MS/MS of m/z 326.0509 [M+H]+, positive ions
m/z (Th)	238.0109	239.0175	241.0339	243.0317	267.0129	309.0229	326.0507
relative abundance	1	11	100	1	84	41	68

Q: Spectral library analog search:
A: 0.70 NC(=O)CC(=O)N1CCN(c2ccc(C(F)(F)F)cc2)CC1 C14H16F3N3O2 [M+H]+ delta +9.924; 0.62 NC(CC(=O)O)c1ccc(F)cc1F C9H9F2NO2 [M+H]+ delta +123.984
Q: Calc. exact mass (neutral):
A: 325.0426
Q: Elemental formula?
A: C13H16BrN3O2
Q: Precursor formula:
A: C13H17BrN3O2+
Q: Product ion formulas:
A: 309.0229 C13H14BrN2O2+; 267.0129 C11H12BrN2O+; 241.0339 C10H14BrN2+; 239.0175 C10H12BrN2+
Q: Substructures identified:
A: amide, aniline nitrogen, benzene ring, piperazine, aryl bromide
Q: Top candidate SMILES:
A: NC(=O)CC(=O)N1CCN(c2cccc(Br)c2)CC1
Q: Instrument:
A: Bruker timsTOF Pro 2
Q: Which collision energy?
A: 20 eV
Q: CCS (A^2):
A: 165.0
